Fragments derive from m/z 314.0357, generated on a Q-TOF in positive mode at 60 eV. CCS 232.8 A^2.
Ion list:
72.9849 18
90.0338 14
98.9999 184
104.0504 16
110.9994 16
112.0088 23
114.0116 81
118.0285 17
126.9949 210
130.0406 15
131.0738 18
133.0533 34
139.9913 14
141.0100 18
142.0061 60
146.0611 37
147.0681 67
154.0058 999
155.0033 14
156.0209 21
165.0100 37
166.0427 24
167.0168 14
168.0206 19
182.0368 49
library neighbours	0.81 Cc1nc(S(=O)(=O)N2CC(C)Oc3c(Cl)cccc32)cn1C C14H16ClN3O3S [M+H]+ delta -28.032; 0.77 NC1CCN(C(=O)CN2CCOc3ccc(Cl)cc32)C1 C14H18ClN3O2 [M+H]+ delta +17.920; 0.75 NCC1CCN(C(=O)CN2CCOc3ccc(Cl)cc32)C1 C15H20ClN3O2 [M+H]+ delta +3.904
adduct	[M+H]+
formula	C12H12ClN3O3S
fragments	154.0058 C7H5ClNO+, 142.0061 C6H5ClNO+, 126.9949 C6H4ClO+, 114.0116 C3H4N3S+, 98.9999 C5H4Cl+
rdbe	8
smiles	CC1CN(S(=O)(=O)c2c[nH]cn2)c2cccc(Cl)c2O1
